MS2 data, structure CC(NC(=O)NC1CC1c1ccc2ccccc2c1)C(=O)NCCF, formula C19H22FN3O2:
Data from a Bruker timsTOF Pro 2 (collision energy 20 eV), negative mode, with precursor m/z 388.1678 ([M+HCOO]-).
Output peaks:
**+++, > 30 %** 133.079 [C5H10FN2O-], 159.058 [C6H8FN2O2-]
**++, 5–30 %** 139.051 [C6H7N2O2-], 342.162 [C19H21FN3O2-]
**+, ≤ 5 %** 111.020 [C4H3N2O2-], 113.073 [C5H9N2O-], 279.114 [C17H15N2O2-], 322.157 [C19H20N3O2-]
